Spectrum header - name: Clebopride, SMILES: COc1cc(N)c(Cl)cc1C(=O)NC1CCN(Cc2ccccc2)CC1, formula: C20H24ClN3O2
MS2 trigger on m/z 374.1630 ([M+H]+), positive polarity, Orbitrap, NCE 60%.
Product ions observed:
Large [above 30% of base peak]: m/z 184.0159 [C8H7ClNO2+]
Medium [5-30%]: m/z 91.0538 [C7H7+],140.9973
Small [below 5%]: m/z 144.0208 [C6H7ClNO+],126.0101 [C6H5ClN+],128.0258 [C6H7ClN+],168.9924 [C7H4ClNO2+]
